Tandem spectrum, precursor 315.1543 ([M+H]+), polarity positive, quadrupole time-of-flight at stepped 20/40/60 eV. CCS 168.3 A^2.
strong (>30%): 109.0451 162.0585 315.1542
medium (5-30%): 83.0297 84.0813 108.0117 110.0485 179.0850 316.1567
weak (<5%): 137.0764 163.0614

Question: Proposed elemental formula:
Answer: C15H23FN2O2S
Question: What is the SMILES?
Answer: C(c1ccccc1F)C(C)NCC1CCCN1S(C)(=O)=O
